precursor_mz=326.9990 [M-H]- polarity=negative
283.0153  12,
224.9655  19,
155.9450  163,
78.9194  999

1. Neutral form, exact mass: 328.0059
2. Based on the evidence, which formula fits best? C12H13BrN2O4
3. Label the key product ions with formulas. 155.9450 C5H3BrN-; 78.9194 Br-
4. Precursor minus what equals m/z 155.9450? C7H9NO4
5. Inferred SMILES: O=C(O)CC1COCCN1C(=O)c1cncc(Br)c1
6. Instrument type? Bruker timsTOF Pro 2
7. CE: 40 eV
8. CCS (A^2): 164.8
